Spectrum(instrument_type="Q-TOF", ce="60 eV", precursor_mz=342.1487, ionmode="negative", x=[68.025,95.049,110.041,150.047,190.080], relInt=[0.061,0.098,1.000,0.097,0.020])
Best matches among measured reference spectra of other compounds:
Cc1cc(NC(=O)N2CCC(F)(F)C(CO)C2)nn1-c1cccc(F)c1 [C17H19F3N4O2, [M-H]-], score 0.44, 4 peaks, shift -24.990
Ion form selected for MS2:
[M-H]-
MONOISOTOPIC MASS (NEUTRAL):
343.1557
Best-fit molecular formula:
C16H18FN7O
Elemental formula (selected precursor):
C16H17FN7O-
Product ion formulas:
68.025 C2H2N3-
Tentative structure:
c1c(F)cccc1-n1nc(NC(=O)NCCCn2ccnn2)cc1C
